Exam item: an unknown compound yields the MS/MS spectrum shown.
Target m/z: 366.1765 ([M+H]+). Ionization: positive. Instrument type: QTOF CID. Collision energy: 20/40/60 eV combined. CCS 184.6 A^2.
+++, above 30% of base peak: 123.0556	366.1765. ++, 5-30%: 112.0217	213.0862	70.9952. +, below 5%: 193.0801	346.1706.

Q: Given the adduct [M+H]+, what is the neutral mass? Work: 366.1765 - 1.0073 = 365.1692 Da.
Got 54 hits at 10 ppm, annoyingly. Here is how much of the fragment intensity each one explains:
C14H25F2N5O2S -1.3 ppm, 100%
C17H24FN5OS +1.8 ppm, 100%
C14H22F3N5O3 +4.8 ppm, 100%
Tie-break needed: C17H24FN5OS = C14H22F3N5O3 on fragment coverage. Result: C17H24FN5OS (+1.8 ppm, RDBE 8).
Key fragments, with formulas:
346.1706 C17H24N5OS+, loss of hydrogen fluoride (FH)
213.0862 C10H14FN2S+, loss of C7H11N3O
123.0556 C6H7N2O+, loss of C11H18FN3S
112.0217 C5H6NS+, loss of C12H19FN4O
Annotated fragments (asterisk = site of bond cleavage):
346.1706 *C1CC(CN(C)C(=O)c2cn(C)nc2C)N(Cc2csc(C)n2)C1
213.0862 *CC1CC(F)CN1Cc1csc(C)n1
123.0556 *C(=O)c1cn(C)nc1C
112.0217 *Cc1csc(C)n1
ID: Cc1nc(CN2CC(F)CC2CN(C)C(=O)c2cn(C)nc2C)cs1  FORMULA: C17H24FN5OS
